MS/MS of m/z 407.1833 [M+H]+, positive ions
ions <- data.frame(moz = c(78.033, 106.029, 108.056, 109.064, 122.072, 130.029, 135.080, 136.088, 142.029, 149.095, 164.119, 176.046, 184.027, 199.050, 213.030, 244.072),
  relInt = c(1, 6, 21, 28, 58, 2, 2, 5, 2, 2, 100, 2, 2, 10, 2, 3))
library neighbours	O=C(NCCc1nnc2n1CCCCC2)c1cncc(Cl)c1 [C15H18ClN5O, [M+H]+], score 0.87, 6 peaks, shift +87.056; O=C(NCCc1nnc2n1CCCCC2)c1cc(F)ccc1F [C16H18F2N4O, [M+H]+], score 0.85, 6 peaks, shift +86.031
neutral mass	406.1753
formula	C21H22N6O3
precursor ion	C21H23N6O3+
fragments	199.050 C11H7N2O2+; 164.119 C9H14N3+; 136.088 C7H10N3+; 122.072 C6H8N3+; 108.056 C5H6N3+
smiles	Cc1noc2nc(-c3ccco3)cc(C(=O)NCCc3nnc4n3CCCCC4)c12
instrument	Bruker timsTOF Pro 2
collision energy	60 eV
ccs	205.5
